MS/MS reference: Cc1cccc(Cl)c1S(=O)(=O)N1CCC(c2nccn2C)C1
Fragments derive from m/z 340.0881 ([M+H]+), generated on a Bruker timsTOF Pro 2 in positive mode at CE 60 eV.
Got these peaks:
- S (over 30%): 107.0613 [C6H7N2+], 109.0769 [C6H9N2+]
- M (5 to 30%): 83.0621 [C4H7N2+]
- W (up to 5%): 81.0460 [C4H5N2+], 82.0538 [C4H6N2+], 95.0617 [C5H7N2+], 96.0693 [C5H8N2+], 121.0771, 122.0779, 123.0803, 123.0921 [C7H11N2+], 125.0161
Ion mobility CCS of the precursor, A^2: 171.5
